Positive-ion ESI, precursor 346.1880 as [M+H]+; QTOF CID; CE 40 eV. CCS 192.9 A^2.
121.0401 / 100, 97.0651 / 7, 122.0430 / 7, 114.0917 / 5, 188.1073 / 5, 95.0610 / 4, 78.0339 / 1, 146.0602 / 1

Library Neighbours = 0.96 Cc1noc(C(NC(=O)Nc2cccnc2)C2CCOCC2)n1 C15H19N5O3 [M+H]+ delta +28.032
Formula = C17H23N5O3
Fragments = 121.0401 C6H5N2O+; 114.0917 C6H12NO+; 97.0651 C6H9O+; 95.0610 C5H7N2+
Groups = urea, pyridine
Smiles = N(C(=O)NC(c1nc(C(C)C)no1)C1CCOCC1)c1cccnc1
